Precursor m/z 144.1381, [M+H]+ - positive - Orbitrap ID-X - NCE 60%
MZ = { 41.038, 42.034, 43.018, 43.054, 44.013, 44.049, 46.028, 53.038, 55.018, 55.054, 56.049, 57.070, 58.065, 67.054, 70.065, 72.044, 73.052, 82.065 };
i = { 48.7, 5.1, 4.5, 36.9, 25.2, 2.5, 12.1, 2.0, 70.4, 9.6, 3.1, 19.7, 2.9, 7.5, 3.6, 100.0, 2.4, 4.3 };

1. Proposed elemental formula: C8H17NO
2. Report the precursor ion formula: C8H18NO+
3. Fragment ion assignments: 72.044 C3H6NO+; 55.018 C3H3O+; 41.038 C3H5+
4. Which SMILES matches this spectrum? CCCC(CCC)C(N)=O
5. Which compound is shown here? Valpromide
